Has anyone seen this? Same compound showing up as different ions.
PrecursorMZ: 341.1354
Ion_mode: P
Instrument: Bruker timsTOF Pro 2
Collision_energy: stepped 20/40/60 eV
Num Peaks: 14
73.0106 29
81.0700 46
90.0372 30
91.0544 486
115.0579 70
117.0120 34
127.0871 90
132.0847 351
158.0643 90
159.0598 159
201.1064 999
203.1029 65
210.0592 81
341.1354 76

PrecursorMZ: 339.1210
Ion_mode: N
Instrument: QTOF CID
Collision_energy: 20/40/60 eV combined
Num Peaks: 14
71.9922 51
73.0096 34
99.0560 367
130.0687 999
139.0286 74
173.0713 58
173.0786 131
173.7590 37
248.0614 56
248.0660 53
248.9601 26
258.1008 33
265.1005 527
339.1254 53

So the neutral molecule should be 340.1281 from 341.1354 as [M+H]+, 340.1283 from 339.1210 as [M-H]-.
{"formula": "C16H24N2O2S2", "fragments": "from the [M+H]+ precursor, 201.1064 C9H17N2OS+, 159.0598 C6H11N2OS+, 132.0847 C6H14NS+, 127.0871 C6H11N2O+, 91.0544 C7H7+", "smiles": "C1(C)CN(C(=O)NCCS(=O)Cc2ccccc2)CC(C)S1"}
